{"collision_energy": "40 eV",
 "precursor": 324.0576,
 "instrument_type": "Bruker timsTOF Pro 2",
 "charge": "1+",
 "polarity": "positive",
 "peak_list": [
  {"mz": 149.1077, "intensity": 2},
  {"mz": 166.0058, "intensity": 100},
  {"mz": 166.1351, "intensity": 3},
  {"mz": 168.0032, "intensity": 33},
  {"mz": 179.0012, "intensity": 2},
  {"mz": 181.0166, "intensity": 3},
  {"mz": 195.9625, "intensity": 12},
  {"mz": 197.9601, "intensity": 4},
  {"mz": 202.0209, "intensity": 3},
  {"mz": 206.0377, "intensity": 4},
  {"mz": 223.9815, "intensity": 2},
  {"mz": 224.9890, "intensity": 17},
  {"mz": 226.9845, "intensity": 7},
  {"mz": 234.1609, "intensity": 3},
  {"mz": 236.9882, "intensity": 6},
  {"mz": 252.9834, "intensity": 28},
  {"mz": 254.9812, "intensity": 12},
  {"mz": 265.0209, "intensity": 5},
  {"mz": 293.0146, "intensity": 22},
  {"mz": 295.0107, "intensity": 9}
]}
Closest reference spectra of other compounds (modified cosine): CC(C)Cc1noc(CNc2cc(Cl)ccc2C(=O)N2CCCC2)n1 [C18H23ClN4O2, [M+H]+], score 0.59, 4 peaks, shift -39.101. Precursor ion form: [M+H]+. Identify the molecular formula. C14H14ClN3O2S. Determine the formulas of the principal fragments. 293.0146 C13H10ClN2O2S+, 252.9834 C10H6ClN2O2S+, 224.9890 C9H6ClN2OS+. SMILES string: C=CCn1c(SCC(=O)NC)nc2ccc(Cl)cc2c1=O.
